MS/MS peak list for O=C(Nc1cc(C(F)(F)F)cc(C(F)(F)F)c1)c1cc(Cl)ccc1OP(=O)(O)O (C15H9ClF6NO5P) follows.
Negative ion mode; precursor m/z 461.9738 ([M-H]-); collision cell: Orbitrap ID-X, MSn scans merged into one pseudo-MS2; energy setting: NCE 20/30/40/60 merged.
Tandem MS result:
78.9587 (100), 228.0247 (9), 232.9405 (4), 382.0061 (14), 461.9725 (42)
